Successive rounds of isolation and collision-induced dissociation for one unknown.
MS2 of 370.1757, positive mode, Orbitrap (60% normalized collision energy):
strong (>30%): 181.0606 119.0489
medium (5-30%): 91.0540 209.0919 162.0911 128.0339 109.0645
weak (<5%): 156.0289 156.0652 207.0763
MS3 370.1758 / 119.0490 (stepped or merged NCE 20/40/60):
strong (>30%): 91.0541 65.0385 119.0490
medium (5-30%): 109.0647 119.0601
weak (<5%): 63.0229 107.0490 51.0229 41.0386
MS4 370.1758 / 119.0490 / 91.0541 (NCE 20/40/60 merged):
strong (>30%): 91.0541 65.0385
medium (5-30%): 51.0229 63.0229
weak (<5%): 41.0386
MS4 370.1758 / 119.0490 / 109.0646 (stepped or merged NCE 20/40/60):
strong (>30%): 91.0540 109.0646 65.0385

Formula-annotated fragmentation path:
C20H24N3O4+, minus C12H17N3O3 gives C8H7O+, minus CO gives C7H7+
Adduct: [M+H]+
Formula: C20H23N3O4
Smiles: CCOc1cn2c(cc1=O)C(=O)N(CCNC(=O)c1ccccc1C)CC2
